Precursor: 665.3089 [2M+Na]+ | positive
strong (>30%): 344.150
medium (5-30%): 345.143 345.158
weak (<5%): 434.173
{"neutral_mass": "321.1601", "formula": "C15H20FN5O2", "fragments": "344.150 C15H20FN5NaO2+", "instrument": "Bruker timsTOF Pro 2", "collision_energy": "20 eV"}
